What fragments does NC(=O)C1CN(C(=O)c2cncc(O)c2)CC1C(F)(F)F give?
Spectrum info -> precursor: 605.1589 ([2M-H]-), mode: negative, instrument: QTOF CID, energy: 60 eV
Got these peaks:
239.0634 | 100 <C11H9F2N2O2->
137.0351 | 27 <C6H5N2O2->
219.0580 | 20 <C11H8FN2O2->
149.0357 | 18 <C7H5N2O2->
242.0574 | 13 <C12H8N3O3->
199.0513 | 8 <C11H7N2O2->
112.0206 | 6 <C5H3FNO->
147.0198 | 4 <C7H3N2O2->
198.0676 | 4 <C11H8N3O->
CCS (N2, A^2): 225.6
